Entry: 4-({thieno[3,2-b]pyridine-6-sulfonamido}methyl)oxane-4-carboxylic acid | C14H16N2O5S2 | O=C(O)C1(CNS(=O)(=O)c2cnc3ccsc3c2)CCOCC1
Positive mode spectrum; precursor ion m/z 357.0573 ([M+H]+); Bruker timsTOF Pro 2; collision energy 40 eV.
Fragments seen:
mzs: [97.065,134.007,135.014,197.969,199.986,215.978,226.996,281.041]
intensities: [189,1000,525,509,102,95,563,99]
CCS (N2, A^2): 179.9
